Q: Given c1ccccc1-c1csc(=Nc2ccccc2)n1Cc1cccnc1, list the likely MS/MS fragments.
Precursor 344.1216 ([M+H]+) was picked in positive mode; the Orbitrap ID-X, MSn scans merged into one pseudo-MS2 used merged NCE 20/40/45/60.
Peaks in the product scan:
51.023 4
65.038 10
77.038 4
91.054 10
92.049 14
96.003 5
104.049 37
109.011 5
134.018 9
142.053 5
148.021 5
149.017 13
149.029 15
150.024 9
195.092 6
223.045 14
224.053 7
251.064 100
252.072 65
344.121 62
